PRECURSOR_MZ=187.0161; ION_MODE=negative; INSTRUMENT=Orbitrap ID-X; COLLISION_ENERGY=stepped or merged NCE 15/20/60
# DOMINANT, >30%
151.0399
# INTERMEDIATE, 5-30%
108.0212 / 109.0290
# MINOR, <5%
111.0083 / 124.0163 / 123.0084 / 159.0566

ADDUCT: [M+Cl]-
CANDIDATE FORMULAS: C3H9ClN4O (+1.4 ppm), C6H10F2S (-2.8 ppm), C8H8O3 (-4.2 ppm)
FORMULA: C8H8O3
SMILES: CC(=O)c1ccc(O)c(O)c1
NAME: 3',4'-Dihydroxyacetophenone
REPORTED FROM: Picea obovata, Picea glauca
